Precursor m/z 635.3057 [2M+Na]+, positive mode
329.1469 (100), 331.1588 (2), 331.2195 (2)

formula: C16H22N2O4
instrument: Bruker timsTOF Pro 2
collision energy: 40 eV
ccs: 246.5
